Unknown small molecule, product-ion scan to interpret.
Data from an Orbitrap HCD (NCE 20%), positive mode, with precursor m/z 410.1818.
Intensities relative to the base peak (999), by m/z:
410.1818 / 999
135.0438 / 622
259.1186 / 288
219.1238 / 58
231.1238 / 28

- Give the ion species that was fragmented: [M+H]+
- What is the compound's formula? C21H23N5O4
- Annotation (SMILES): Cc1cc(C)n(-c2nc(C)c(C)c(=O)n2CC(=O)NCc2ccc3c(c2)OCO3)n1
